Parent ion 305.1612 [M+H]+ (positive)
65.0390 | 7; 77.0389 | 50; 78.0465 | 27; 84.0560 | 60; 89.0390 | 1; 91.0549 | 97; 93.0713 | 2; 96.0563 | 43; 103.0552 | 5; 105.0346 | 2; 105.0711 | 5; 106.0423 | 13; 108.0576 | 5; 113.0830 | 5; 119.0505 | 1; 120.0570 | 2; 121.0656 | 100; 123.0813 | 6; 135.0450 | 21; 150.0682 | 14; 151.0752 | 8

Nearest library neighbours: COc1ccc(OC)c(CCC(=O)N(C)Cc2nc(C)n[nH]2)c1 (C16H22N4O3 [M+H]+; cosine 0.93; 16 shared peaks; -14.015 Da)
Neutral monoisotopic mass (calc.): 304.1535
Candidate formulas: C15H20N4O3 (+1.3 ppm), C13H25N2O4P (-4.2 ppm), C9H21N8O2P (+4.7 ppm), C13H17FN8 (-6.9 ppm); 20 CHNOPSFCl formulas within 10 ppm
MolecularFormula: C15H20N4O3
Which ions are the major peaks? 150.0682 C7H8N3O+; 135.0450 C8H7O2+; 121.0656 C8H9O+; 96.0563 C4H6N3+; 91.0549 C7H7+; 84.0560 C3H6N3+; 78.0465 C6H6+; 77.0389 C6H5+
Which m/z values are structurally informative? 91.0549 = benzyl/tropylium, 77.0389 = phenyl
Which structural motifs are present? amide; methoxy; benzene ring
Output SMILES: COc1ccc(OC)c(CCC(=O)NCc2ncnn2C)c1
Compound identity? 3-(2,5-dimethoxyphenyl)-N-[(1-methyl-1H-1,2,4-triazol-5-yl)methyl]propanamide
Instrument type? Bruker timsTOF Pro 2
Collision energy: 60 eV
Collision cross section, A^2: 164.6
